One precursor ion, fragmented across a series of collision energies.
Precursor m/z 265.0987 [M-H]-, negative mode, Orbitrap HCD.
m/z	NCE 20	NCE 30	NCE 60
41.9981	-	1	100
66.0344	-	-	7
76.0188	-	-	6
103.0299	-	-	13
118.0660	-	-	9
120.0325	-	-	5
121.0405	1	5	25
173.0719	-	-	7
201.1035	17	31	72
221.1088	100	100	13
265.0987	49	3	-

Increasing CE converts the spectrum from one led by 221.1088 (C12H14FN2O-) to one led by 41.9981 (CNO-).
Fragments: 221.1088 C12H14FN2O-, 201.1035 C12H13N2O-, 121.0405 C6H5N2O-, 103.0299 C6H3N2-, 41.9981 CNO-
Formula: C13H15FN2O3
Smiles: O=C(O)c1cncc(C(=O)NC2CCCCC2F)c1
